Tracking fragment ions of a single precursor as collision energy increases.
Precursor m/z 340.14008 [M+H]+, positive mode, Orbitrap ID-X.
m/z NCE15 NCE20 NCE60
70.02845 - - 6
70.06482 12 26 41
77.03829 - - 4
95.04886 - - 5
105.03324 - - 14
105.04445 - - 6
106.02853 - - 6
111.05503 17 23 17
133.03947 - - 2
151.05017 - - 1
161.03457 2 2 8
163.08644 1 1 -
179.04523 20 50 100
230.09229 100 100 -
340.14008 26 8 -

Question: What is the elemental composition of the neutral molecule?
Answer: C17H17N5O3
Question: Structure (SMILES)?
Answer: Cc1nccc(OC2CCN(C(=O)c3cc(-c4ccco4)[nH]n3)C2)n1
